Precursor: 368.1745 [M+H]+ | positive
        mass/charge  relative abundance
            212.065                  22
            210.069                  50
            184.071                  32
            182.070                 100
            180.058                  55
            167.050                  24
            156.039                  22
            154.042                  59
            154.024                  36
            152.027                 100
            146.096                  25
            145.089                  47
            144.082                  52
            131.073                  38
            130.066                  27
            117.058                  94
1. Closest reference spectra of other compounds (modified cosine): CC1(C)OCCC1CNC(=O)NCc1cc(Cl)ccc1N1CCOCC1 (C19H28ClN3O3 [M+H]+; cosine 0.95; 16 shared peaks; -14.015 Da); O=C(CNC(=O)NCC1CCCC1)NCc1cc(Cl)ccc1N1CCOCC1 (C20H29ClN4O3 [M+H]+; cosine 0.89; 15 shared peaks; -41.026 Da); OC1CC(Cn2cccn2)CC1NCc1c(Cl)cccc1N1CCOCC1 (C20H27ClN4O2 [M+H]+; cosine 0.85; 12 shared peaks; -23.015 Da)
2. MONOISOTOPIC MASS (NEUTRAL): 367.1663
3. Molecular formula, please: C18H26ClN3O3
4. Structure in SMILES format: CCOC1(C)CC1NC(=O)NCc1cc(Cl)ccc1N1CCOCC1
5. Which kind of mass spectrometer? Bruker timsTOF Pro 2
6. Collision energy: 60 eV
7. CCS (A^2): 185.7
